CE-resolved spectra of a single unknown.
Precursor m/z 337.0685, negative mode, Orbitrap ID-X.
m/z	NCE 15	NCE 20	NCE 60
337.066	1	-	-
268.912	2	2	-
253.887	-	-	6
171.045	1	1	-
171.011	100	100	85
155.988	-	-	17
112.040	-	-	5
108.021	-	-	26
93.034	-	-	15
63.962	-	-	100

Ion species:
[M-H]-
Annotate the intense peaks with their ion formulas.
155.988 C6H4O3S-, 93.034 C6H5O-, 63.962 O2S-
Anyone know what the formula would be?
C15H18N2O3S2
Top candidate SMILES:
CCc1ccc(C(C)=NNS(=O)(=O)c2ccc(OC)cc2)s1
